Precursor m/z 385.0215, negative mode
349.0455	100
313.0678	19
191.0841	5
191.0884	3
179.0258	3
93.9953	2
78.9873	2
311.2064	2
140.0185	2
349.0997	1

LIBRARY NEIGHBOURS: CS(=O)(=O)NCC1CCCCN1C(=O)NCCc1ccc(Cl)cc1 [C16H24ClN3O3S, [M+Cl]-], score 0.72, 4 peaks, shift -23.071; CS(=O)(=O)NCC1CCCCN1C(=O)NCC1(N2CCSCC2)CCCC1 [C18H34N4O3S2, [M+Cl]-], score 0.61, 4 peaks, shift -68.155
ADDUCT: [M+Cl]-
NEUTRAL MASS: 350.0526
FORMULA: C13H19ClN2O3S2
FRAGMENTS: 349.0455 C13H18ClN2O3S2-; 313.0678 C13H17N2O3S2-
SMILES: CS(=O)(=O)NC1CCCC1CNC(=O)Cc1ccc(Cl)s1
INSTRUMENT: Bruker timsTOF Pro 2
COLLISION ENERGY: 20 eV
CCS: 183.4
